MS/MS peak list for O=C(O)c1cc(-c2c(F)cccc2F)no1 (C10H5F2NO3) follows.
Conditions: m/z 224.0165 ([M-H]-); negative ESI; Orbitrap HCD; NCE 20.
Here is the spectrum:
41.0028, 100
65.9981, 22 = C3NO-
113.0204, 3 = C6H3F2-
138.0157, 6
160.0200, 28 = C9H3FNO-
224.0164, 3 = C10H4F2NO3-
